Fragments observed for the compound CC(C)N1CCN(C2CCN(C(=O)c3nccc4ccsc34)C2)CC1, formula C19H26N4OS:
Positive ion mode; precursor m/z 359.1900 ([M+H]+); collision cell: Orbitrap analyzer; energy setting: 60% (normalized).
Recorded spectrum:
dominant (30-100%): 152.0164 | intermediate (5-30%): 70.0649, 97.0758, 98.0962, 134.0059, 141.1385, 180.0115, 205.0432 | minor (0-5%): 56.0493, 84.0806, 87.0915, 99.0915, 111.0915, 126.1149, 136.0214, 231.0590
